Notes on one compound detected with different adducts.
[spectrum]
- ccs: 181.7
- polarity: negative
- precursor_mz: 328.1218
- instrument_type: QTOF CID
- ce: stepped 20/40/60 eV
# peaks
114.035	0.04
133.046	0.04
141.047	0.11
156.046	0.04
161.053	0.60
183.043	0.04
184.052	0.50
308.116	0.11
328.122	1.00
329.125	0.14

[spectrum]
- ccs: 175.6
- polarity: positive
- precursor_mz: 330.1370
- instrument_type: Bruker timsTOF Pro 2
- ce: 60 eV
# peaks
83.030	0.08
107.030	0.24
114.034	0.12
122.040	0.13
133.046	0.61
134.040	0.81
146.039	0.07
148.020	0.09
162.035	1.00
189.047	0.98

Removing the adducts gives 329.1291 from 328.1218 as [M-H]-; 329.1297 from 330.1370 as [M+H]+.
Formula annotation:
C16H16FN5O2
Product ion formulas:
from the [M-H]- precursor, 308.116 C16H14N5O2-; 184.052 C10H6N3O-; 161.053 C9H6FN2-; 156.046 C10H6NO-
Propose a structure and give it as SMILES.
Cc1noc(CCCNC(=O)c2c[nH]nc2-c2ccccc2F)n1
